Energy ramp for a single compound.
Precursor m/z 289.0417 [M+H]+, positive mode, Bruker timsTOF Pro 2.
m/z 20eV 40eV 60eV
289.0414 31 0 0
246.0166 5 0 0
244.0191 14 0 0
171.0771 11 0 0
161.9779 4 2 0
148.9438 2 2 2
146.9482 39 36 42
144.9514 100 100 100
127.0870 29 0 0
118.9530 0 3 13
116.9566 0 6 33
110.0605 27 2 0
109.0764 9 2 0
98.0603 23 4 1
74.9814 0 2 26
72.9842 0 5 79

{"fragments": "244.0191 C10H11ClNO2S+, 171.0771 C7H11N2O3+, 144.9514 C5H2ClOS+, 127.0870 C6H11N2O+, 116.9566 C4H2ClS+, 110.0605 C6H8NO+, 98.0603 C5H8NO+", "formula": "C11H13ClN2O3S", "smiles": "NC(=O)C1(O)CCN(C(=O)c2ccc(Cl)s2)CC1"}
